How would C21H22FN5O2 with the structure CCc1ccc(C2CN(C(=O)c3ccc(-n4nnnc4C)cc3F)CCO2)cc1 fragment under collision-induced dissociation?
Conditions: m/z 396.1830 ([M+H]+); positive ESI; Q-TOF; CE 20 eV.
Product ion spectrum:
[70.0289,25] [131.0858,28] [133.0651,102] [177.0465,999] [190.1234,25]
[218.1177,95] [281.1454,234] [353.1669,210] [396.1832,454]
Collision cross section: 211.7
